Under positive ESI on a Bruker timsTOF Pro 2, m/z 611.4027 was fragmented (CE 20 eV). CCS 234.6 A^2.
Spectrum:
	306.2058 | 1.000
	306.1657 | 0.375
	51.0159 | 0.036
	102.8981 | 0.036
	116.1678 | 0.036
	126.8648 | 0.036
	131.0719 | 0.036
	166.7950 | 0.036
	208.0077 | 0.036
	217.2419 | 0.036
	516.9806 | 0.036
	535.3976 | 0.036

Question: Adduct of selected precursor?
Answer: [2M+H]+
Question: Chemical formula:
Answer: C18H27NO3
Question: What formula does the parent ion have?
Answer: C36H55N2O6+
Question: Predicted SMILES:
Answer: Cc1ccc(C)c(OCCN2CCCC(CC(=O)O)CC2)c1
